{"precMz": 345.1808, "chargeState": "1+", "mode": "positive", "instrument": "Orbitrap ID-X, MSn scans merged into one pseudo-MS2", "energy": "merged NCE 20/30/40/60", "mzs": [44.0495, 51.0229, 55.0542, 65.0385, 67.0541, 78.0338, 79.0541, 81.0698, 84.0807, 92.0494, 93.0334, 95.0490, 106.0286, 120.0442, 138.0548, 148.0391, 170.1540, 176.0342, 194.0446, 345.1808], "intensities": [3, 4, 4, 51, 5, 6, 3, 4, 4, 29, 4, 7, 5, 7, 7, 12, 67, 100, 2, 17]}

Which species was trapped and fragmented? [M+H]+
Which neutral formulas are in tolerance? C19H24N2O4 (-0.2 ppm), C11H26ClFN6O3 (-1.1 ppm), C15H28F3O3P (+2.1 ppm), C20H20N6 (-4.1 ppm), C9H26Cl2N10 (+4.7 ppm); 27 CHNOPSFCl formulas within 5 ppm
Predicted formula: C19H24N2O4
Q: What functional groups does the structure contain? amide; lactam; benzene ring; piperidine
Canonical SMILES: c1ccc2c(c1C(=O)N1CCCC(C3CCOCC3)C1)NC(=O)CO2
